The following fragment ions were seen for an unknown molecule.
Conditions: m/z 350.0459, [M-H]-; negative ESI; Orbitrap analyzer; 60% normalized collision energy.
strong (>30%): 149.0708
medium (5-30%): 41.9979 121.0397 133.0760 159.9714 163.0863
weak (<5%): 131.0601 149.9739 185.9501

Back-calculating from [M-H]-, 350.0459 + 1.0073 yields a neutral mass of 351.0532 Da.
Neutral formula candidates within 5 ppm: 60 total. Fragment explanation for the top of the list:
C13H11FN5O4P -0.3 ppm, 99%
C9H12Cl2FN9O +1.7 ppm, 100%
C15H15ClN3O3P -2.2 ppm, 100%
C16H15Cl2N3O2 -2.7 ppm, 100%
Parsimony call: C16H15Cl2N3O2 (-2.7 ppm, RDBE 10) beats C9H12Cl2FN9O, which covers the fragments equally but needs more heteroatom kinds.
Here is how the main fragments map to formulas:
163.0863 C9H11N2O-, loss of C7H3Cl2NO
159.9714 C6H4Cl2N-, loss of C10H10N2O2
149.0708 C8H9N2O-, loss of C8H5Cl2NO
133.0760 C8H9N2-, loss of C8H5Cl2NO2
121.0397 C6H5N2O-, loss of C10H9Cl2NO
41.9979 CNO-, loss of C15H14Cl2N2O; cyanate
Fragment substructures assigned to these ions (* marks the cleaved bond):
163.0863 *Cn1cnc2c(c1=O)CCCC2
159.9714 *Nc1ccc(Cl)c(Cl)c1
149.0708 *n1cnc2c(c1=O)CCCC2
The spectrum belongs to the C16H15Cl2N3O2 compound O=C(Cn1cnc2c(c1=O)CCCC2)Nc1ccc(Cl)c(Cl)c1.
